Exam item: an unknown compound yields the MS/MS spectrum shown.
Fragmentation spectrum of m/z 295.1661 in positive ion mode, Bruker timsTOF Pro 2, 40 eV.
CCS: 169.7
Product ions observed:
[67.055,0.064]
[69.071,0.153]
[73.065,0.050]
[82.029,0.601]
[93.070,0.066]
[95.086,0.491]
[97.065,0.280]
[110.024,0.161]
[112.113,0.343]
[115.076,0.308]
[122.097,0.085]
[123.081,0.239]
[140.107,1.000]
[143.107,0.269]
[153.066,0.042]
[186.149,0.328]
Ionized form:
[M+H]+
For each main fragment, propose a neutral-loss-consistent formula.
186.149 C10H20NO2+; 140.107 C8H14NO+; 112.113 C7H14N+; 95.086 C7H11+; 82.029 C4H4NO+
Composition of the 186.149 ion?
C10H20NO2+
Chemical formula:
C15H22N2O4
Unsaturation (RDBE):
6
Deduced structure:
CCOC(=O)C1CCC(C)N(C(=O)Cc2ccon2)C1C
Compound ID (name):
rac-ethyl (2R,3R,6S)-2,6-dimethyl-1-[2-(1,2-oxazol-3-yl)acetyl]piperidine-3-carboxylate
